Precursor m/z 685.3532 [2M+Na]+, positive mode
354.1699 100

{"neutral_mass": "331.1808", "formula": "C17H22FN5O", "precursor_ion": "C34H44F2N10NaO2+", "fragments": "354.1699 C17H22FN5NaO+", "instrument": "Bruker timsTOF Pro 2", "collision_energy": "60 eV", "ccs": "249.4"}
